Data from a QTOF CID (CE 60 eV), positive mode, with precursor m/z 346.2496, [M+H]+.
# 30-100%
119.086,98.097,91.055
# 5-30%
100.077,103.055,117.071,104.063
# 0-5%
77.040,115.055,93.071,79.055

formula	C20H31N3O2
smiles	Cc1ccc(CNC(=O)N2CCC(CN3CCOCC3)CC2)c(C)c1
